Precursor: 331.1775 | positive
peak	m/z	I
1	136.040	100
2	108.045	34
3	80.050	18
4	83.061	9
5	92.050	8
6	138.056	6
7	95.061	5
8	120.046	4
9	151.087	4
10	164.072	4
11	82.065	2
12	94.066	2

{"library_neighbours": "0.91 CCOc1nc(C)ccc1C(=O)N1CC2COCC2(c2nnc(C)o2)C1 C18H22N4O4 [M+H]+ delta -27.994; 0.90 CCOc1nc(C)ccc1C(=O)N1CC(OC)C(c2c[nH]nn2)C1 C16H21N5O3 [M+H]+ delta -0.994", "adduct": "[M+H]+", "formula": "C17H22N4O3", "fragments": "138.056 C7H8NO2+; 136.040 C7H6NO2+; 120.046 C7H6NO+; 108.045 C6H6NO+; 95.061 C5H7N2+; 92.050 C6H6N+; 83.061 C4H7N2+; 80.050 C5H6N+", "smiles": "CCOc1nc(C)ccc1C(=O)NC1CCOC1c1ccnn1C", "instrument": "Bruker timsTOF Pro 2", "collision_energy": "60 eV", "ccs": "181.5"}
